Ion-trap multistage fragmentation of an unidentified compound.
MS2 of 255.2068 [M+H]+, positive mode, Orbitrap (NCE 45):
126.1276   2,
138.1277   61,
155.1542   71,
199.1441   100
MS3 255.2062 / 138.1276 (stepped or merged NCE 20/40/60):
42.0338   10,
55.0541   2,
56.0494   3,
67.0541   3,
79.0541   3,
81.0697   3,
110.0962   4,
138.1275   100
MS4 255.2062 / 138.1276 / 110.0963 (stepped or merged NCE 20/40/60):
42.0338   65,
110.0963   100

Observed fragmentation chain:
C14H27N2O2+, minus C5H11NO2 gives C9H16N+, minus C2H4 gives C7H12N+
FORMULA: C14H26N2O2
SMILES: CC(C)(C)OC(=O)N1CCC2(CCNCC2)CC1
